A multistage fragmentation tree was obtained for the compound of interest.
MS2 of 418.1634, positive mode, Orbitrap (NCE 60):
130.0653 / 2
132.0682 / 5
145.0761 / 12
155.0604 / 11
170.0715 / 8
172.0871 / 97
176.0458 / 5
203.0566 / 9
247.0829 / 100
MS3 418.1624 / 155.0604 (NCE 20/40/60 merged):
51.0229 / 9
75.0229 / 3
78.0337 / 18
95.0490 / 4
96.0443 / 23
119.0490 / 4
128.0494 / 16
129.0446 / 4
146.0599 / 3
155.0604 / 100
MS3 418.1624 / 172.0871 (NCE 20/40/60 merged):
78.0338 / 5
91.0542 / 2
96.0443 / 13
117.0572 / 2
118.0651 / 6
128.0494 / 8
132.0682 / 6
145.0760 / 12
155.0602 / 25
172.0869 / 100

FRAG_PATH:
C21H20N7O3+, minus C11H13N5O3 gives C10H7N2+
C21H20N7O3+, minus C11H10N4O3 gives C10H10N3+
How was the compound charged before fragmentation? [M+H]+
What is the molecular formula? C21H19N7O3
Superclass/class: Bipyridines and oligopyridines
SMILES: Nc1ccc(-c2cccc(C(=O)Nc3cnc4nc(N5CCOCC5)oc4c3)n2)cn1
